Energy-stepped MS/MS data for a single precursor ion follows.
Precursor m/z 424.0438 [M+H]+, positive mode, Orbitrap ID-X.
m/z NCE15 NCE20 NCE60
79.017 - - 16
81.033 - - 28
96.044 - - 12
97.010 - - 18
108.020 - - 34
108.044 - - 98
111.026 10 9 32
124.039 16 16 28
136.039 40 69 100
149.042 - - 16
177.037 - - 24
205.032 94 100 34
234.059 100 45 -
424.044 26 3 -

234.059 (C12H12NO2S+) is most intense at low collision energy but is overtaken by 136.039 (C7H6NO2+) at high collision energy.
{"fragments": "234.059 C12H12NO2S+, 205.032 C11H9O2S+, 136.039 C7H6NO2+, 124.039 C6H6NO2+, 111.026 C6H7S+, 108.044 C6H6NO+, 97.010 C5H5S+, 96.044 C5H6NO+", "formula": "C19H18ClNO4S2", "smiles": "O=C(NCCc1cccs1)c1ccc(CS(=O)(=O)Cc2ccccc2Cl)o1"}
